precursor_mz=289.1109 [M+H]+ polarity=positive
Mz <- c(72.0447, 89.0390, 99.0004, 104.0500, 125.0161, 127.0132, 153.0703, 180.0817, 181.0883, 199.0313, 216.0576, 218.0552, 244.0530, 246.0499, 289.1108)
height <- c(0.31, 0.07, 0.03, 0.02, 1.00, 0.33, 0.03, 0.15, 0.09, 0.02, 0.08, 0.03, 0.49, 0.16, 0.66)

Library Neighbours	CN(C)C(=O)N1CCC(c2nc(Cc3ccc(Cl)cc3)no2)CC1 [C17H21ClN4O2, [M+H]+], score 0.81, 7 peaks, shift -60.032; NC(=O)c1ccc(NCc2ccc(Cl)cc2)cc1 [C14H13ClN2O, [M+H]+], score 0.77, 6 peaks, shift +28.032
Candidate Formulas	C11H14F2N4O3 (+0.8 ppm), C9H16F4N4S (+1.5 ppm), C16H17ClN2O (+2.4 ppm), C8H21ClN4O3S (+4.6 ppm), C14H21FOS2 (+6.4 ppm); 38 CHNOPSFCl formulas within 10 ppm
Formula	C16H17ClN2O
Fragments	244.0530 C14H11ClNO+, 125.0161 C7H6Cl+, 72.0447 C3H6NO+
Diagnostic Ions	125.0161 = chlorobenzyl
Groups	amide, aniline nitrogen, benzene ring, aryl chloride
Name	3-{[(2-chlorophenyl)methyl]amino}-N,N-dimethylbenzamide
Smiles	CN(C)C(=O)c1cccc(NCc2ccccc2Cl)c1
Instrument	Bruker timsTOF Pro 2
Collision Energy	stepped 20/40/60 eV
Ccs	165.5
